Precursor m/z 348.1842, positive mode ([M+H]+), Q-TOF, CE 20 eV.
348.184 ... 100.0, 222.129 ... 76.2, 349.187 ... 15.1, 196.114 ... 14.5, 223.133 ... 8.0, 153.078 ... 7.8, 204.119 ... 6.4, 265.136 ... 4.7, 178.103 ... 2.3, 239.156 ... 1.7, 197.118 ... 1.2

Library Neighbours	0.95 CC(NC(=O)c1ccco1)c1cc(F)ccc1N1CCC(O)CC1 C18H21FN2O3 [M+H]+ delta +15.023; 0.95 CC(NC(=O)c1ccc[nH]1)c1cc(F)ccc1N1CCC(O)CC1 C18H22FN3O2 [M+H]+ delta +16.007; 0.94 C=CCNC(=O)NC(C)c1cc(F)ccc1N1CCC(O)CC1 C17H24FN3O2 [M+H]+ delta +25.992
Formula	C17H22FN5O2
Smiles	CC(NC(=O)Nc1cn[nH]c1)c1cc(F)ccc1N1CCC(O)CC1
